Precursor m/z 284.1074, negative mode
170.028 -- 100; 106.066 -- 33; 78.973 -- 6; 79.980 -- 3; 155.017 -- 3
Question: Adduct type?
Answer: [M-H]-
Question: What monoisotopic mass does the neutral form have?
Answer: 285.1147
Question: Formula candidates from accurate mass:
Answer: C12H19N3O3S (-0.1 ppm), C10H21FNO5P (+1.9 ppm), C9H20FN3O4S (-4.1 ppm), C11H24ClNO3S (-6.5 ppm); 31 CHNOPSFCl formulas within 10 ppm
Question: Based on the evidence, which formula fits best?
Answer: C12H19N3O3S
Question: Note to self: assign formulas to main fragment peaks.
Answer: 170.028 C7H8NO2S-; 79.980 H2NO2S-; 78.973 HNO2S-
Question: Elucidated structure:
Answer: CN(C)C(=O)NCCNS(=O)(=O)c1ccccc1C
Question: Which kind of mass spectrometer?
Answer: Bruker timsTOF Pro 2
Question: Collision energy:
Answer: 40 eV
Question: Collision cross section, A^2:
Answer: 170.0
